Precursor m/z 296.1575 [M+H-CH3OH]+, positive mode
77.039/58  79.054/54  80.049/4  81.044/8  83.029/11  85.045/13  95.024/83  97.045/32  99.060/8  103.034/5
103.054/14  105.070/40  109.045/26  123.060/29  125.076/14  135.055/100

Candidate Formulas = C16H23F2N3O2 (+1.8 ppm), C16H26FN3OS (-5.0 ppm), C9H20F3N9O (+6.6 ppm), C22H21N3 (+8.8 ppm), C11H21F4N7 (-9.2 ppm); 28 CHNOPSFCl formulas within 10 ppm
Formula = C16H23F2N3O2
Fragments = 135.055 C7H7N2O+, 95.024 C4H3N2O+, 79.054 C6H7+
Smiles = c1nn(C2CC2)cc1C(=O)NCC1(OC)CCC(C(F)F)CC1
Instrument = Bruker timsTOF Pro 2
Collision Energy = 60 eV
Ccs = 171.7
